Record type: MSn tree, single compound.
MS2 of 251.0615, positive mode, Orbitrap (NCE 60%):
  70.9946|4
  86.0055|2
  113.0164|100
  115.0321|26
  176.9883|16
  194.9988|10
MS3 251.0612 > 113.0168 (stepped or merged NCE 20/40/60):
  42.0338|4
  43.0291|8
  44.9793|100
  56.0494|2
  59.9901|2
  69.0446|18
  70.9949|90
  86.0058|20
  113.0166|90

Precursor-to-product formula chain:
C8H16N2O3PS+ -(C4H11O3P)-> C4H5N2S+
Q: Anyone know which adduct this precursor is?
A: [M+H]+
Q: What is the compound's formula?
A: C8H15N2O3PS
Q: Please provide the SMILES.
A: CCOP(=O)(Cc1csc(N)n1)OCC
